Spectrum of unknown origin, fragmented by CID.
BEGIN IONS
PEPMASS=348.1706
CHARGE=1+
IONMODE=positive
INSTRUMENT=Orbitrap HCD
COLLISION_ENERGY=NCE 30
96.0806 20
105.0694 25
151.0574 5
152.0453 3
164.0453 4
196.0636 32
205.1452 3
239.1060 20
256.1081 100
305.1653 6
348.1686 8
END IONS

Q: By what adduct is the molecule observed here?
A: [M+H]+
Q: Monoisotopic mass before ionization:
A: 347.1634
Q: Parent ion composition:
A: C21H22N3O2+
Q: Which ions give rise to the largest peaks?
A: 305.1653 C20H21N2O+; 256.1081 C14H14N3O2+; 196.0636 C12H8N2O+; 164.0453 C7H6N3O2+; 105.0694 C8H9+
Q: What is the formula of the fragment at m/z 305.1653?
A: C20H21N2O+
Q: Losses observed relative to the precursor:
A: CHNO (isocyanic acid) to 305.1653, C7H8 (toluene) to 256.1081
Q: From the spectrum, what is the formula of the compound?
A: C21H21N3O2
Q: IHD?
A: 13
Q: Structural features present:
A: lactam; urea; benzene ring
Q: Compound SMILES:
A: c1ccc(C2NC(=O)NC3=C2C(=O)N(CCc2ccccc2)C3)c(C)c1
